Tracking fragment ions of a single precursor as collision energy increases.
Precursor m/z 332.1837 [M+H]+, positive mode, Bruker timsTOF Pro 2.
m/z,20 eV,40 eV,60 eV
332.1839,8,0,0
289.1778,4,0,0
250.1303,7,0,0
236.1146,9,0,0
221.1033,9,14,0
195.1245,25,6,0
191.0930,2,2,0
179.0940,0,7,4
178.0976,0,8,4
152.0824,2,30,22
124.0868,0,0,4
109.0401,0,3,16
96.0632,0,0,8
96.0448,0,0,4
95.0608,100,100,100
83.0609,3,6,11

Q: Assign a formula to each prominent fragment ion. 221.1033 C10H13N4O2+, 195.1245 C9H15N4O+, 152.0824 C7H10N3O+, 109.0401 C5H5N2O+, 95.0608 C5H7N2+, 83.0609 C4H7N2+
Neutral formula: C15H21N7O2
Translate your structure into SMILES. N1(c2nccc(OC)n2)CCN(C(=O)NCc2cnn(C)c2)CC1
